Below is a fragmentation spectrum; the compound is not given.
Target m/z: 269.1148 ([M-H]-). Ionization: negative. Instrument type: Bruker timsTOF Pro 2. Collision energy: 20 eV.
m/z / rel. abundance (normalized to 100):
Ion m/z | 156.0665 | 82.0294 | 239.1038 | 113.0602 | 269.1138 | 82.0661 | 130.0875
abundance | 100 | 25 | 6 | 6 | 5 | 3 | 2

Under [M-H]-, neutral M equals 269.1148 + 1.0073 = 270.1221 Da.
Only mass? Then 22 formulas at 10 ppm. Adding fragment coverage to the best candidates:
C12H18N2O5 +1.9 ppm, 100%
C10H20F2N2O2S +2.7 ppm, 100%
C10H15FN6O2 -7.3 ppm, 96%
Parsimony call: C12H18N2O5 (+1.9 ppm, RDBE 5) beats C10H20F2N2O2S, which covers the fragments equally but needs more heteroatom kinds.
Main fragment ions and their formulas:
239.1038 C11H15N2O4-, loss of formaldehyde (CH2O)
156.0665 C7H10NO3-, loss of C5H7NO2
113.0602 C6H9O2-, loss of C6H8N2O3
82.0294 C4H4NO-, loss of C8H13NO4
Formula C12H18N2O5 - structure CCCCC(NC(=O)c1c(CO)noc1C)C(=O)O.
